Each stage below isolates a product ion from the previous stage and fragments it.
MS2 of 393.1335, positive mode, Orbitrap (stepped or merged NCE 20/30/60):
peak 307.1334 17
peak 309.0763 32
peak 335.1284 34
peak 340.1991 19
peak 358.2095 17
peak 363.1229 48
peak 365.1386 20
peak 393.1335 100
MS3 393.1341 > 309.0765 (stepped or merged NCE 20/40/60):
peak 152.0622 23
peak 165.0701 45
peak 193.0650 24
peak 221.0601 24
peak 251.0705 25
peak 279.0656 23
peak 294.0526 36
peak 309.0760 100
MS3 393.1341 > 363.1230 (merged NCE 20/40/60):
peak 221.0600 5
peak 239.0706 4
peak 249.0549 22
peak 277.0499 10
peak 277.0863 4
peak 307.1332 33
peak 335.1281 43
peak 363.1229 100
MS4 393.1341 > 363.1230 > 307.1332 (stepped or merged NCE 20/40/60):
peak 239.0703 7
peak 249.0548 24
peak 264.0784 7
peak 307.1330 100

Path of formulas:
C23H21O6+ -(C5H8O)-> C18H13O5+
C23H21O6+ -(CH2O)-> C22H19O5+ -(C2O2)-> C20H19O3+
adduct: [M+H-H2O]+
formula: C23H22O7
np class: Shikimates and Phenylpropanoids / Isoflavonoids
name: Usararotenoid C
smiles: COc1ccc2c(c1CC=C(C)C)OC1COc3cc4c(cc3C1(O)C2=O)OCO4
